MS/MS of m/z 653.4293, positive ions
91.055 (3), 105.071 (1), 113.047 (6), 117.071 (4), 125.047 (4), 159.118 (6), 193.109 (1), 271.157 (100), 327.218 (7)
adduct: [2M+H]+
formula: C19H26N4O
rdbe: 9
smiles: n1(C(C)(C)C)cnc(C(=O)N2CCCC(C)(c3ccccc3)C2)n1
name: 1-(1-tert-butyl-1H-1,2,4-triazole-3-carbonyl)-3-methyl-3-phenylpiperidine
instrument: Bruker timsTOF Pro 2
collision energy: 60 eV
ccs: 258.1
